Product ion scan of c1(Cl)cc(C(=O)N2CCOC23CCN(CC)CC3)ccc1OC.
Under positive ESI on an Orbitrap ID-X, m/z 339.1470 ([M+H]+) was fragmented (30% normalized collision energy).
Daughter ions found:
<mz_values>212.0471 58.0649 169.0049 282.0893 339.1463</mz_values>
<intensity_values>1000 109 96 32 29</intensity_values>
